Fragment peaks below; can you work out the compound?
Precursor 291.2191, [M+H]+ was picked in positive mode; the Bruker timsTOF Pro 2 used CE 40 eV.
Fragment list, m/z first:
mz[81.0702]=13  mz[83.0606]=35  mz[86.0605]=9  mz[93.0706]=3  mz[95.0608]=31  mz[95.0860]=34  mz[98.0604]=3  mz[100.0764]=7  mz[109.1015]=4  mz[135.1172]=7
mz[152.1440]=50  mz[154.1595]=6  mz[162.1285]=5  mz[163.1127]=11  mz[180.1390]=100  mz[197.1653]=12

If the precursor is [M+H]+, then M = 291.2191 - 1.0073 = 290.2118 Da.
Accurate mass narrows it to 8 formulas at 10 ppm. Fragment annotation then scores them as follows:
C13H27FN4O2 +0.1 ppm, 50%
C14H31N2O2P -1.7 ppm, 56%
C16H26N4O +4.0 ppm, 94%
C13H30N4OS -7.6 ppm, 50%
The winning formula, C16H26N4O, shows a +4.0 ppm deviation and RDBE 6.
Reading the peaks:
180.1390 C11H18NO+, loss of C5H9N3
152.1440 C10H18N+, loss of C6H9N3O
95.0860 C7H11+, loss of C9H16N4O
95.0608 C5H7N2+, loss of C11H20N2O
83.0606 C4H7N2+, loss of C12H20N2O
The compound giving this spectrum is N-[(3-methyl-1H-pyrazol-4-yl)methyl]-2-azaspiro[5.5]undecane-2-carboxamide, C16H26N4O, SMILES Cc1n[nH]cc1CNC(=O)N1CCCC2(CCCCC2)C1.
